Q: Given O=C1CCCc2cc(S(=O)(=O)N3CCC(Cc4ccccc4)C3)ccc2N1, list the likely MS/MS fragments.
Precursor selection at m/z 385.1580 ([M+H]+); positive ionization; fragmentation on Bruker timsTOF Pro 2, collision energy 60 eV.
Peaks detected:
143.074 100
115.055 54
161.084 52
117.058 45
118.066 44
132.081 39
91.055 37
142.066 25
130.066 22
105.071 21
160.076 16
131.073 16
120.082 15
133.066 15
148.076 11
106.065 9
77.040 9
104.050 9
